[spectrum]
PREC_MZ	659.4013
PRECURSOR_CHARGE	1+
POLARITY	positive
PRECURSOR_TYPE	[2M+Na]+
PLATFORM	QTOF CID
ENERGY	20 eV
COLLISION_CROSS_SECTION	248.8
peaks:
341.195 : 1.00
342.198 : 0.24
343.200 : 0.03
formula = C17H26N4O2
fragments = 341.195 C17H26N4NaO2+
